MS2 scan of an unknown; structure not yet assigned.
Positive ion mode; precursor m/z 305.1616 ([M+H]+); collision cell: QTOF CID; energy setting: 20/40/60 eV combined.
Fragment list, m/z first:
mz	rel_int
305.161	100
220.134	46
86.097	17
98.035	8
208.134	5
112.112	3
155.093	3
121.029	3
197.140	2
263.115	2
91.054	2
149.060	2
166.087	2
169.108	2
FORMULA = C15H20N4O3
SMILES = CCCN(Cc1nc(=O)[nH][nH]1)CC1COc2ccccc2O1
NAME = 5-({[(2,3-dihydro-1,4-benzodioxin-2-yl)methyl](propyl)amino}methyl)-2,3-dihydro-1H-1,2,4-triazol-3-one
